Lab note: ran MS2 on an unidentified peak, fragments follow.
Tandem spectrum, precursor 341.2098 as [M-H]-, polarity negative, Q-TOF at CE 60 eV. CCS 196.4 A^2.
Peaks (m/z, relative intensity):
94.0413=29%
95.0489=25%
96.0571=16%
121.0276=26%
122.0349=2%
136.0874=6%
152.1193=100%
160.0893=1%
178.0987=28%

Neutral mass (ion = [M-H]-): 341.2098 + 1.0073 = 342.2171 Da.
Formula: C18H26N6O, +0.8 ppm, RDBE 9 (one of 27 candidates at 10 ppm).
So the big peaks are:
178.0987 C9H12N3O-, loss of C9H13N3
152.1193 C8H14N3-, loss of C10H11N3O
136.0874 C7H10N3-, loss of C11H15N3O
96.0571 C4H6N3-, loss of C14H19N3O
95.0489 C6H7O-, loss of C12H18N6
94.0413 C4H4N3-, loss of C14H21N3O
Cleaved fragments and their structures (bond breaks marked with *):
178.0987 *C(=O)Nc1cc(CC(C)(C)C)n[nH]1
152.1193 *Nc1cc(CC(C)(C)C)n[nH]1
96.0571 *Cc1cc(N*)[nH]n1
Solution: N-[3-(2,2-dimethylpropyl)-1H-pyrazol-5-yl]-1-(pyrazin-2-yl)piperidine-4-carboxamide (C18H26N6O), SMILES CC(C)(C)Cc1cc(NC(=O)C2CCN(c3cnccn3)CC2)[nH]n1.
